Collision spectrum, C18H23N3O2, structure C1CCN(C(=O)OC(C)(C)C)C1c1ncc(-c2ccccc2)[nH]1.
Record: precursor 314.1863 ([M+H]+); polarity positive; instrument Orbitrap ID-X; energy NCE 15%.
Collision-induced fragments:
large, 30-100% at m/z 214.1341 [C13H16N3+], 258.1241 [C14H16N3O2+].
medium, 5-30% at m/z 145.0759 [C9H9N2+], 314.1871 [C18H24N3O2+].
